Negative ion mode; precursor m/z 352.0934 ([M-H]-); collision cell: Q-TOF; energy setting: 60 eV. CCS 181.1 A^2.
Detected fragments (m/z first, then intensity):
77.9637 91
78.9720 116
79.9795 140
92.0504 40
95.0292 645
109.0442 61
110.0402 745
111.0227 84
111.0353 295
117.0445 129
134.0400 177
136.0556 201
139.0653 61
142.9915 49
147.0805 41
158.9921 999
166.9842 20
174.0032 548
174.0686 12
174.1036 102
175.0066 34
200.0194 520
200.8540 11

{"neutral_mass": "353.1010", "precursor_ion": "C16H16F2N3O2S-", "fragments": "200.0194 C8H7FNO2S-; 174.1036 C10H12N3-; 174.0032 C6H5FNO2S-; 158.9921 C6H4FO2S-; 117.0445 C7H5N2-; 111.0353 C5H4FN2-; 79.9795 H2NO2S-; 78.9720 HNO2S-", "formula": "C16H17F2N3O2S", "rdbe": "9", "groups": "sulfonamide, benzene ring, pyridine, piperidine, aryl fluoride", "smiles": "O=S(=O)(NC1CCN(c2ncccc2F)CC1)c1ccc(F)cc1"}
